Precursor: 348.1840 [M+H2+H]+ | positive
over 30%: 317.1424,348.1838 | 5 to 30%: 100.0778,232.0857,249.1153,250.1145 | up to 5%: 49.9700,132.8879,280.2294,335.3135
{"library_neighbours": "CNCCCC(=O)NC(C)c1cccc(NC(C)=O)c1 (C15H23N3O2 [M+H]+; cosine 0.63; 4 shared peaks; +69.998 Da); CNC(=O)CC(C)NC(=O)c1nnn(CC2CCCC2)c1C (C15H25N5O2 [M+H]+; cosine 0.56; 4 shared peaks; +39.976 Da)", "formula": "C17H20FN5O2", "smiles": "CC(C)c1nc(C(=O)NC2CCN(C)C2=O)nn1-c1ccccc1F", "name": "1-(2-fluorophenyl)-N-(1-methyl-2-oxopyrrolidin-3-yl)-5-(propan-2-yl)-1H-1,2,4-triazole-3-carboxamide", "instrument": "Bruker timsTOF Pro 2", "collision_energy": "20 eV", "ccs": "188.9"}
